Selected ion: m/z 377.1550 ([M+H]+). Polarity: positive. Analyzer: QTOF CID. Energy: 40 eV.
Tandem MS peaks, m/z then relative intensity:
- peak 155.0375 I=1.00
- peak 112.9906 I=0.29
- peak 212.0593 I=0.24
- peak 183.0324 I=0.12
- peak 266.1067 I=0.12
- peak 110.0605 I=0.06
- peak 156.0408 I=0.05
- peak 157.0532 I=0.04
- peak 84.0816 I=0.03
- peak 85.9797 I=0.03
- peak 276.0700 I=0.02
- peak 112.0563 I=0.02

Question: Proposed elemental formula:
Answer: C19H22ClFN4O
Question: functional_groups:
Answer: amide; aniline nitrogen; benzene ring; piperidine; pyrimidine; aryl fluoride; aryl chloride
Question: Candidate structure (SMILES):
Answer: CC(C)c1ncc(Cl)c(C(=O)N2CCC(Nc3ccc(F)cc3)CC2)n1
Question: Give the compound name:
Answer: 1-[5-chloro-2-(propan-2-yl)pyrimidine-4-carbonyl]-N-(4-fluorophenyl)piperidin-4-amine
